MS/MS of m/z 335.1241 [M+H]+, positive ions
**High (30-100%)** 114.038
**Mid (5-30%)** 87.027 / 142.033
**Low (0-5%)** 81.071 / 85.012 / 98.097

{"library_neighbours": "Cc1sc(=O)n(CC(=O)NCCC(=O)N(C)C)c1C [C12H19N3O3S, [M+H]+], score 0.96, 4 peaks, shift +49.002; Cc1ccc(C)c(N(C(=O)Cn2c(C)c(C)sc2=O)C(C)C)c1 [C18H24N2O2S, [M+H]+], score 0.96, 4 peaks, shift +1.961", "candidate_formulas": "C14H20F2N2O3S (+1.7 ppm), C9H24ClFN6S2 (-2.5 ppm), C13H22ClF3O4 (+2.8 ppm), C16H21ClF2O3 (+6.3 ppm), C16H19ClN4O2 (-8.5 ppm); 77 CHNOPSFCl formulas within 10 ppm", "formula": "C14H20F2N2O3S", "precursor_ion": "C14H21F2N2O3S+", "smiles": "Cc1sc(=O)n(CC(=O)NC2CCC(OC(F)F)CC2)c1C", "instrument": "Bruker timsTOF Pro 2", "collision_energy": "60 eV", "ccs": "180.9"}
